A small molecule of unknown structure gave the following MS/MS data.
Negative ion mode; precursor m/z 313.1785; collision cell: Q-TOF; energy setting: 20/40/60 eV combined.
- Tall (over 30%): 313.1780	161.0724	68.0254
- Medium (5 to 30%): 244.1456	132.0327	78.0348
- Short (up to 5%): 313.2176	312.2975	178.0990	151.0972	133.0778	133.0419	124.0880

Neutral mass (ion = [M-H]-): 313.1785 + 1.0073 = 314.1858 Da.
At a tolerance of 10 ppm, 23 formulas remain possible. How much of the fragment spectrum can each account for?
C16H22N6O +0.9 ppm, 99%
C13H23FN6O2 -2.8 ppm, 99%
C14H27N4O2P -4.4 ppm, 93%
Coverage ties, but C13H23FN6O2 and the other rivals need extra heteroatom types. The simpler C16H22N6O is right (+0.9 ppm; RDBE 9).
Explained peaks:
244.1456 C14H18N3O-, loss of C2H3N3
161.0724 C9H9N2O-, loss of C7H12N4
132.0327 C5H2N5-, loss of C11H19NO
124.0880 C6H10N3-, loss of C10H11N3O
78.0348 C5H4N-, loss of C11H17N5O
68.0254 C2H2N3-, loss of C14H19N3O
Fragment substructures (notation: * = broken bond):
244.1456 *C1CCCN(C(=O)NC(CC)c2ccncc2)C1
161.0724 *C(=O)NC(CC)c1ccncc1
78.0348 *c1ccncc1
68.0254 *n1cncn1
So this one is N-[1-(pyridin-4-yl)propyl]-3-(1H-1,2,4-triazol-1-yl)piperidine-1-carboxamide, C16H22N6O, with SMILES CCC(NC(=O)N1CCCC(n2cncn2)C1)c1ccncc1.
